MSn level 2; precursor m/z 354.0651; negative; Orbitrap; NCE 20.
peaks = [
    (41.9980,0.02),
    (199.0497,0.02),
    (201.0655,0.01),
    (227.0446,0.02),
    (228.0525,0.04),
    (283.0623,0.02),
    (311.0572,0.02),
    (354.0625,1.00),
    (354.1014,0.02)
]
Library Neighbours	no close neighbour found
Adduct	[M-H]-
Candidate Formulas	C18H14ClN3O3 (0.0 ppm), C10H16Cl2FN7O2 (-0.8 ppm), C16H10FN5O4 (+2.0 ppm), C7H17Cl2F2N7O3 (-4.0 ppm); 52 CHNOPSFCl formulas within 5 ppm
Formula	C18H14ClN3O3
Smiles	Cc1cc(C)c2c3c(oc2n1)C(=O)N(c1cccc(Cl)c1)CC(=O)N3
